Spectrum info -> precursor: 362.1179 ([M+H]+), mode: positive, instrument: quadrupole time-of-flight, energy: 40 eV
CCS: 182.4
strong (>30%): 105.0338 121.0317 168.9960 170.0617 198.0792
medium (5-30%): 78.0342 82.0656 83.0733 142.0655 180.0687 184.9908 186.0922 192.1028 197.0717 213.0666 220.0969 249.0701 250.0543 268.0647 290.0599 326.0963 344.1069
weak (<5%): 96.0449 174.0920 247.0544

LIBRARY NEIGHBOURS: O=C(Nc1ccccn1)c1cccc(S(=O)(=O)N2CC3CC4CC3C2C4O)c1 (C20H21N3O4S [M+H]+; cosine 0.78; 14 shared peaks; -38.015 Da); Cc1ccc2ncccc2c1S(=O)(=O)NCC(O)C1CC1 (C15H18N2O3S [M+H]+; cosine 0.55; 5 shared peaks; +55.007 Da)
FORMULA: C17H19N3O4S
SMILES: O=C(Nc1ccccn1)c1cccc(S(=O)(=O)N2CCCC(O)C2)c1
NAME: 3-[(3-hydroxypiperidin-1-yl)sulfonyl]-N-(pyridin-2-yl)benzamide
